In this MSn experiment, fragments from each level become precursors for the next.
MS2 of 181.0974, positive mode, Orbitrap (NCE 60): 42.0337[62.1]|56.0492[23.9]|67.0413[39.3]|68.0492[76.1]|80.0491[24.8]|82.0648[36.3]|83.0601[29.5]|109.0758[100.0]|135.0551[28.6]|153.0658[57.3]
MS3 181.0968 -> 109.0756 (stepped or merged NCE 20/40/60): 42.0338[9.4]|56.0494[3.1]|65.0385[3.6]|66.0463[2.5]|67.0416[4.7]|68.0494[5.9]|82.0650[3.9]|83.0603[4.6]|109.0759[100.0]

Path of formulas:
C9H13N2O2+ -(C3H4O2)-> C6H9N2+
- What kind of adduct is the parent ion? [M+H]+
- Deduce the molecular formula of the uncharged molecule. C9H12N2O2
- What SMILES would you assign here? Cn1ncc(C(=O)O)c1C1CCC1
